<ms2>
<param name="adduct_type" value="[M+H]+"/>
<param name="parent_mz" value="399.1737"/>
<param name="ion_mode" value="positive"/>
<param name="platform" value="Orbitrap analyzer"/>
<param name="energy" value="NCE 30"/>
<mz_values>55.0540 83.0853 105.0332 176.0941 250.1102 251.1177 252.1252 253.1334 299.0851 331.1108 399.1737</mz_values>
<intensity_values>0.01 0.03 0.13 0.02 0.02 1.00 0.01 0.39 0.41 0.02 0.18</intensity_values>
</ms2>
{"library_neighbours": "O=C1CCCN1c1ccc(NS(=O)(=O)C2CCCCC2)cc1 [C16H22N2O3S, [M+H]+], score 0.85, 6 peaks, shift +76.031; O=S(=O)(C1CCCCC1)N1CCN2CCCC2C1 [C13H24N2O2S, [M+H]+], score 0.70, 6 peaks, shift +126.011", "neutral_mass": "398.1664", "candidate_formulas": "C22H26N2O3S (0.0 ppm), C14H25ClF6N4 (-1.9 ppm), C17H29F3N2OS2 (-2.3 ppm), C16H28ClF5O3 (+4.3 ppm); 60 CHNOPSFCl formulas within 5 ppm", "formula": "C22H26N2O3S", "fragments": "299.0851 C16H15N2O2S+; 253.1334 C16H17N2O+; 251.1177 C16H15N2O+; 105.0332 C7H5O+", "smiles": "O=C(c1ccccc1)N1CCCc2ccc(NS(=O)(=O)C3CCCCC3)cc21"}
